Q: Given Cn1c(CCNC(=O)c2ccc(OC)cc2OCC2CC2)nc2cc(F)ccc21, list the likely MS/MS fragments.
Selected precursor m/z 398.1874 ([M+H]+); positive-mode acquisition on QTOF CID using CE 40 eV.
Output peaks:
248.155 7
231.130 12
220.088 9 C11H11FN3O+
219.130 7
205.086 10 C12H13O3+
194.109 14 C10H13FN3+
189.083 2
177.083 53 C10H10FN2+
168.066 2 C8H10NO3+
165.083 6 C9H10FN2+
164.076 2 C9H9FN2+
163.077 2
163.040 11 C9H7O3+
162.060 2 C9H7FN2+
151.040 100 C8H7O3+
149.097 3
121.065 3 C8H9O+
Ion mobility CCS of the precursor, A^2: 201.0
